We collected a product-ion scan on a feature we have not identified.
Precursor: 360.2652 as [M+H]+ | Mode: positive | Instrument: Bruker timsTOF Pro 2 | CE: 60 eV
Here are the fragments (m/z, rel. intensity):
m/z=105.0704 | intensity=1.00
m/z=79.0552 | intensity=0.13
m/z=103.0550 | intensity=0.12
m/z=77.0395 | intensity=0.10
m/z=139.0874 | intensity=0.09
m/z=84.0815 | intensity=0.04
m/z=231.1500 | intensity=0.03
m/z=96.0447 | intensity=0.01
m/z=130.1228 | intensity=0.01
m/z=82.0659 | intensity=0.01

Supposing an [M+H]+ ion, M works out to 360.2652 - 1.0073 = 359.2579 Da.
Entry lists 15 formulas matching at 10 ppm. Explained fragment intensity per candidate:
C21H33N3O2 +1.8 ppm, 100%
C14H30FN9O +6.1 ppm, 90%
C17H29N9 +9.3 ppm, 93%
C26H33N -9.4 ppm, 90%
m/z 139.0874 fits C21H33N3O2 (as C7H11N2O+) and rules out C17H29N9.
Best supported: C21H33N3O2, mass error +1.8 ppm, RDBE 7.
Fragment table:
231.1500 C14H19N2O+, loss of C7H15NO
139.0874 C7H11N2O+, loss of C14H23NO
105.0704 C8H9+, loss of C13H25N3O2
103.0550 C8H7+, loss of C13H27N3O2
84.0815 C5H10N+, loss of C16H24N2O2
79.0552 C6H7+, loss of C15H27N3O2
77.0395 C6H5+, loss of C15H29N3O2; phenyl
Portions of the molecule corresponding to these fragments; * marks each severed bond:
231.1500 *C(=O)NCC1CCN(CCc2ccccc2)C1
105.0704 *CCc1ccccc1
103.0550 *CCc1ccccc1
79.0552 *c1ccccc1
The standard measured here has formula C21H33N3O2 and structure CCOCC1CCN(C(=O)NCC2CCN(CCc3ccccc3)C2)C1.
